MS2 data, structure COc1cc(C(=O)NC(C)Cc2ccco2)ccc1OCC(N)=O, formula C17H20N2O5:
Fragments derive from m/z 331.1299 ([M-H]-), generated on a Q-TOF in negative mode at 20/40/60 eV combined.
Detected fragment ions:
m/z 108.0210  113 | 122.0396  129 | 177.0418  366 <C9H7NO3-> | 177.0447  421 | 258.1011  999 <C14H14N2O3-> | 273.1272  334 <C15H17N2O3-> | 274.1106  260 <C15H16NO4-> | 331.1273  918 <C17H19N2O5->.
Ion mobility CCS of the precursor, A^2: 187.0
